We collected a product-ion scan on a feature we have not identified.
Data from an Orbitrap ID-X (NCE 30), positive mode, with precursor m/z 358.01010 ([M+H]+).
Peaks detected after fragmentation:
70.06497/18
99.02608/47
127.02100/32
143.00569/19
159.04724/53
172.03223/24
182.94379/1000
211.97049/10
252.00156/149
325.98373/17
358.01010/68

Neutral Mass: 357.0034
Precursor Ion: C14H17BrNO3S+
Fragments: 252.00156 C11H11BrNO+; 182.94379 C7H4BrO+; 159.04724 C7H11O2S+; 127.02100 C6H7OS+; 99.02608 C5H7S+
Formula: C14H16BrNO3S
Rdbe: 7
Groups: ester; amide; methoxy; thioether; benzene ring; pyrrolidine; aryl bromide
Name: methyl 2-((1-(3-bromobenzoyl)pyrrolidin-3-yl)thio)acetate
Smiles: COC(=O)CSC1CCN(C(=O)c2cccc(Br)c2)C1
